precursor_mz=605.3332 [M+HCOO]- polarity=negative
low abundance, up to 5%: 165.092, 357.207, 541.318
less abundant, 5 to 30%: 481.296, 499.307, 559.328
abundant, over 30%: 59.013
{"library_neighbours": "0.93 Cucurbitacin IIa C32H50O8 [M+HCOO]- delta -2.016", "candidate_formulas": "C32H48O8 (+0.1 ppm), C31H43F3N4O2 (+2.1 ppm), C30H53FO4S2 (-3.5 ppm), C21H47F2N8O5P (-4.5 ppm), C28H44N6O6 (+4.9 ppm); 107 CHNOPSFCl formulas within 5 ppm", "formula": "C32H48O8", "neutral_losses": "CH2O2 (formic acid from the adduct) to 559.328", "diagnostic_ions": "59.013 = acetate or sugar cross-ring ion", "np_class": "Terpenoids > Triterpenoids", "smiles": "CC(=O)OC(C)(C)CCC(=O)C(C)(O)C1C(O)CC2(C)C3CC=C4C(CC(O)C(=O)C4(C)C)C3(C)C(=O)CC12C", "name": "Dihydrocucurbitacin b", "reported_from": "Bryonia alba, Wilbrandia ebracteata, among others", "instrument": "Orbitrap ID-X", "collision_energy": "20% (normalized)"}
